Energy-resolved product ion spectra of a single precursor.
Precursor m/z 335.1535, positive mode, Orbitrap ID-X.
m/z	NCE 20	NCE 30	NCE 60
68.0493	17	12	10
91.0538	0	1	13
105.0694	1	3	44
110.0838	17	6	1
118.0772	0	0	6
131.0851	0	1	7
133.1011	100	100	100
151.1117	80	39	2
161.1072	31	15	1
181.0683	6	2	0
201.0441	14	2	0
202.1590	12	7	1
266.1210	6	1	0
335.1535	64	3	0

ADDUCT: [M+H]+
FRAGMENTS: 201.0441 C6H9N4O2S+, 133.1011 C10H13+, 68.0493 C4H6N+
FORMULA: C16H22N4O2S
SMILES: Cc1cc(C)c(C)c(S(=O)(=O)N2CCC(n3ccnn3)C2)c1C
